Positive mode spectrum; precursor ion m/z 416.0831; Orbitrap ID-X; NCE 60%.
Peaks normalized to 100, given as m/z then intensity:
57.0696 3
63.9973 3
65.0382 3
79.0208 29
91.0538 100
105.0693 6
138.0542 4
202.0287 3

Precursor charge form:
[M+H]+
What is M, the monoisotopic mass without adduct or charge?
415.0757
Proposed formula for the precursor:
C20H19ClN3O3S+
Major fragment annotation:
91.0538 C7H7+
The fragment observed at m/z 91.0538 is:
C7H7+
Which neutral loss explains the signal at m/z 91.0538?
C13H12ClN3O3S
What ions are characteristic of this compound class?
91.0538 = benzyl/tropylium
Molecular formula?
C20H18ClN3O3S
Ring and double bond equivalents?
13
Substructure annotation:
amide, methoxy, thioether, benzene ring, pyrimidine, aryl chloride
Name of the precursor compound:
2-(benzylsulfanyl)-5-chloro-N-(2,4-dimethoxyphenyl)-4-pyrimidinecarboxamide
Elucidated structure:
COc1ccc(NC(=O)c2nc(SCc3ccccc3)ncc2Cl)c(OC)c1
